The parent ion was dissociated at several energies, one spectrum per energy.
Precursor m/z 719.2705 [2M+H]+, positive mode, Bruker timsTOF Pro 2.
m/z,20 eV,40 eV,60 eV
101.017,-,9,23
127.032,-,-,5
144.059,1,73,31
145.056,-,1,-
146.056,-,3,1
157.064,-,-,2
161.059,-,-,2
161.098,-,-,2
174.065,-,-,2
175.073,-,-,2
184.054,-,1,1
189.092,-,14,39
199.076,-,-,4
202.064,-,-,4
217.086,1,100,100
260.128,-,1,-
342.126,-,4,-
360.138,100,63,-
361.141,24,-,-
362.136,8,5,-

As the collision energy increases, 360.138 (C18H22N3O3S+) gives way to 217.086 (C13H13O3+) as the dominant ion.
fragments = 360.138 C18H22N3O3S+; 217.086 C13H13O3+; 144.059 C5H10N3S+; 101.017 C3H5N2S+
formula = C18H21N3O3S
smiles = COc1ccc2c(c1)C1(CCO2)CC1C(=O)NC(C)c1nnc(C)s1
